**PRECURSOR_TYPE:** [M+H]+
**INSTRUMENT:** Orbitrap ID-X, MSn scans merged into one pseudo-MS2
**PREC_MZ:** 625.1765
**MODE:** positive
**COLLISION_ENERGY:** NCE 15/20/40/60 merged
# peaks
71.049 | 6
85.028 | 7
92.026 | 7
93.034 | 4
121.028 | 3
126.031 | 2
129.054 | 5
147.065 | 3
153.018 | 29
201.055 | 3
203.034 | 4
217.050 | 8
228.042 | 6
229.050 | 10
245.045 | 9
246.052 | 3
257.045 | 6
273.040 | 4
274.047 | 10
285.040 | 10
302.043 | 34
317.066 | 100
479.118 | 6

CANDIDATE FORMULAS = C28H32O16 (+0.3 ppm), C18H35ClF5N6O6PS (+1.1 ppm), C28H34FN2O9PS (-2.3 ppm), C21H29FN6O15 (+2.8 ppm), C33H34ClF5S2 (-2.9 ppm); 530 CHNOPSFCl formulas within 5 ppm
FORMULA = C28H32O16
CLASS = Flavonoids / Flavonoid glycosides
SMILES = COc1cc(-c2oc3cc(O)cc(O)c3c(=O)c2OC2OC(COC3OC(C)C(O)C(O)C3O)C(O)C(O)C2O)ccc1O
REPORTED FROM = Calendula officinalis, Ginkgo biloba, Artemisia capillaris, Nitraria retusa and others
